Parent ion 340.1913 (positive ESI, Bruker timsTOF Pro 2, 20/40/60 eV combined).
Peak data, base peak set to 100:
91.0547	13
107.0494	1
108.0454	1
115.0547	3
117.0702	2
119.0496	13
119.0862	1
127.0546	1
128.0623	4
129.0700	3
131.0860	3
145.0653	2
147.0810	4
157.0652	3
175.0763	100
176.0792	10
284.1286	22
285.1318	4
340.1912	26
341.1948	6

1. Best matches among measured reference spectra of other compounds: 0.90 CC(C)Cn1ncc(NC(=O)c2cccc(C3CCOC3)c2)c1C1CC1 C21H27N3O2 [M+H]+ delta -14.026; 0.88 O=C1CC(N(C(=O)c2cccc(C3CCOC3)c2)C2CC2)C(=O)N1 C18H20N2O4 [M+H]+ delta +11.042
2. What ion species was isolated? [M+H]+
3. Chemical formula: C21H25NO3
4. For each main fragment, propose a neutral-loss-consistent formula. 284.1286 C17H18NO3+, 175.0763 C11H11O2+, 147.0810 C10H11O+, 129.0700 C10H9+, 128.0623 C10H8+, 119.0496 C8H7O+, 91.0547 C7H7+
5. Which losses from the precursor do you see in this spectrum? C4H8 (butene) to 284.1286
6. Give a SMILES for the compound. CC(C)(C)c1ccc(O)c(NC(=O)c2cccc(C3CCOC3)c2)c1
